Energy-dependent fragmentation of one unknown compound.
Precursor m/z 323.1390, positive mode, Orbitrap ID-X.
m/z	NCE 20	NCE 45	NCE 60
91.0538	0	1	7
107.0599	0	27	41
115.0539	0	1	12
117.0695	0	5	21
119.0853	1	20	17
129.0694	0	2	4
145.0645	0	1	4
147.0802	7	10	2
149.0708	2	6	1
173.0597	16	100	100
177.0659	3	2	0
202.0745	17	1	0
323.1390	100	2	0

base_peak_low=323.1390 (C19H19N2O3+); base_peak_high=173.0597 (C11H9O2+)
{"adduct": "[M+H]+", "formula": "C19H18N2O3", "smiles": "CC(=O)Nc1ccc(NC(=O)c2oc3ccc(C)cc3c2C)cc1"}
